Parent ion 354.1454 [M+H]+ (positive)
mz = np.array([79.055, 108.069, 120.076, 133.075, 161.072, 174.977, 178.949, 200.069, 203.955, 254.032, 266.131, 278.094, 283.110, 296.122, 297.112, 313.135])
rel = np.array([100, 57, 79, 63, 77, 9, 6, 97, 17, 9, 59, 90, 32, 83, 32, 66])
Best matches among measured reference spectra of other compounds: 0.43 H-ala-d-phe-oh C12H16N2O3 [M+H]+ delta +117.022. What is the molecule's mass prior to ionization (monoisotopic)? 353.1376. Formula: C19H19N3O4. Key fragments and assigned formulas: 283.110 C16H15N2O3+; 278.094 C16H12N3O2+; 266.131 C16H16N3O+; 161.072 C9H9N2O+; 133.075 C8H9N2+; 108.069 C6H8N2+; 79.055 C6H7+. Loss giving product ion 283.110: C3H5NO. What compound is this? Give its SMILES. CN1CCC(=O)Nc2cc(C(=O)NCc3ccc(C(=O)O)cc3)ccc21. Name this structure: 4-{[(1-methyl-4-oxo-2,3,4,5-tetrahydro-1H-1,5-benzodiazepin-7-yl)formamido]methyl}benzoic acid. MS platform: Bruker timsTOF Pro 2. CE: 40 eV. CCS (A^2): 216.6.
